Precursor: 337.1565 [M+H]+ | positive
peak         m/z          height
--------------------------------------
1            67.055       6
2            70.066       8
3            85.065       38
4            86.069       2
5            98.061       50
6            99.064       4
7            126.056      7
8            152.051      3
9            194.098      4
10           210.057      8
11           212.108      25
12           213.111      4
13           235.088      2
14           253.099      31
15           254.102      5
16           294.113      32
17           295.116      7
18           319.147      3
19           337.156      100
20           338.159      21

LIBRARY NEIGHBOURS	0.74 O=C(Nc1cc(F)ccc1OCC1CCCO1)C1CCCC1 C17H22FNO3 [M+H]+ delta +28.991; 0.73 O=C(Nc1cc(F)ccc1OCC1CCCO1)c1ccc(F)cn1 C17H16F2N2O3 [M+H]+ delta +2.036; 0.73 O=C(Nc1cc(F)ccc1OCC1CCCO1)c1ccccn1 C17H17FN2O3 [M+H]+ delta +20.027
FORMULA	C17H21FN2O4
FRAGMENTS	294.113 C15H17FNO4+, 253.099 C12H14FN2O3+, 212.108 C11H15FNO2+, 98.061 C5H8NO+, 85.065 C5H9O+
SMILES	c1cc(OCC2CCCO2)c(NC(=O)C2CC(=O)N(C)C2)cc1F
INSTRUMENT	Bruker timsTOF Pro 2
COLLISION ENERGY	20/40/60 eV combined
CCS	173.8
